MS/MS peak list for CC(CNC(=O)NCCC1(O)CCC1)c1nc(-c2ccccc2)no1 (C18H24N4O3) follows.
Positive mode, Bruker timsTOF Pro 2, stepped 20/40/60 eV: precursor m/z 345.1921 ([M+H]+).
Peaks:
77.0395 8
79.0552 7
81.0708 10
84.0453 14
104.0504 15
112.0401 6
119.0615 67
141.1033 8
145.0409 19
175.0879 19
187.0881 11
204.1141 94
230.0934 100
247.1196 67
327.1819 82
345.1932 10
